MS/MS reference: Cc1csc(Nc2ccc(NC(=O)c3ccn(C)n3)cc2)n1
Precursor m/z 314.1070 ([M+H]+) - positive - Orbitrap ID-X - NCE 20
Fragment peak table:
strong (>30%): 109.040 127.050 314.107
medium (5-30%): 199.098
